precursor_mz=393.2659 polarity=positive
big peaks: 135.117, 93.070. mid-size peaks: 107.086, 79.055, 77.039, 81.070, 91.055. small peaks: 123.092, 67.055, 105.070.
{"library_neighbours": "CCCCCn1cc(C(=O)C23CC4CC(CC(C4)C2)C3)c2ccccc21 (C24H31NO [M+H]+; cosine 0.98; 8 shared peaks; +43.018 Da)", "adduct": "[M+H]+", "neutral_mass": "392.2576", "formula": "C24H32N4O", "diagnostic_ions": "77.039 = phenyl", "rdbe": "11", "smiles": "Cc1nn(C)c(C)c1CC(=O)Nc1ccccc1NC12CC3CC(CC(C3)C1)C2", "instrument": "Bruker timsTOF Pro 2", "collision_energy": "60 eV", "ccs": "196.6"}
